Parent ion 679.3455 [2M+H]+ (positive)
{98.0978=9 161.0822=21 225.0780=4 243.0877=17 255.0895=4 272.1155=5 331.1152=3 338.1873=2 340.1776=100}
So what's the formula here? C18H21N5O2. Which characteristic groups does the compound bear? amide, lactam, benzene ring. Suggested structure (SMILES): n1nc[nH]c1-c1ccccc1NC(=O)C1CC(=O)N(C2CCCC2)C1. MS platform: Bruker timsTOF Pro 2. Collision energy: 20/40/60 eV combined. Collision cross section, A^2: 252.6.
